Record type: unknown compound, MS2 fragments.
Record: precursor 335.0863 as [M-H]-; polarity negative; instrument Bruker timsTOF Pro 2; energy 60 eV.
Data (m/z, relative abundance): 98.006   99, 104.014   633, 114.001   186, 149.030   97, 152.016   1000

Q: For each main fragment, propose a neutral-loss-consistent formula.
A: 152.016 C7H3FNO2-; 114.001 C4H4NOS-; 104.014 C6H2NO-
Q: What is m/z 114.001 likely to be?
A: C4H4NOS-
Q: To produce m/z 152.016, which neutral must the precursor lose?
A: C9H13NOS
Q: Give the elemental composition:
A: C16H17FN2O3S
Q: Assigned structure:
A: COC(C(=O)Nc1ccc(Oc2nc(C)cs2)c(F)c1)C1CC1
